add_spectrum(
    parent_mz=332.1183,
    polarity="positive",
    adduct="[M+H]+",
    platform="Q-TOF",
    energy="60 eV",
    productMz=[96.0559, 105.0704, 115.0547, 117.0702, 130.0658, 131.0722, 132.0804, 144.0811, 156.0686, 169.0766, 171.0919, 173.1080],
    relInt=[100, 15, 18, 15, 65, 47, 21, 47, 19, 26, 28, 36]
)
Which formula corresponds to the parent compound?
C15H17N5O2S
Give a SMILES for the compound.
Cc1cccc(-n2ccnc2S(=O)(=O)Cc2ncnn2C)c1C
What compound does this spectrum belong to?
5-({[1-(2,3-dimethylphenyl)-1H-imidazol-2-yl]sulfonyl}methyl)-1-methyl-1H-1,2,4-triazole
